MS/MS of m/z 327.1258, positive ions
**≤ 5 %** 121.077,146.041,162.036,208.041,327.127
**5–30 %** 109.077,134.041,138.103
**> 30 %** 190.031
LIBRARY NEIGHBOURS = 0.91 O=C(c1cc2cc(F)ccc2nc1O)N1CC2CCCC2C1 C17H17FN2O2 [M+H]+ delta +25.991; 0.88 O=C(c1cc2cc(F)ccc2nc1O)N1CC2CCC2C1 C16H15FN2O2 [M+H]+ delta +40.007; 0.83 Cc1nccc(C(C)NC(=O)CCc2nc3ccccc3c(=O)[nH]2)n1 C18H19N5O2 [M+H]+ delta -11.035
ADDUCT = [M+H]+
FORMULA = C17H15FN4O2
FRAGMENTS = 190.031 C10H5FNO2+, 162.036 C9H5FNO+, 146.041 C9H5FN+, 134.041 C8H5FN+
SMILES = O=C(c1cc2cc(F)ccc2nc1O)N1CCC(c2ncc[nH]2)C1
INSTRUMENT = Bruker timsTOF Pro 2
COLLISION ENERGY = 40 eV
CCS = 175.1
